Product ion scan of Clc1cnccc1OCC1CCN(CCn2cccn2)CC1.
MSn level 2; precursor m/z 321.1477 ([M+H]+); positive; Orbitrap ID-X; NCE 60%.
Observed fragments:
|m/z|rel_int|
|---:|---:|
|56.0494|0.05|
|68.0494|0.02|
|70.0650|0.03|
|82.0650|0.03|
|95.0603|0.34|
|96.0807|0.13|
|97.0885|0.03|
|110.0963|0.17|
|124.1119|1.00|
|192.1495|0.17|
|253.1103|0.06|
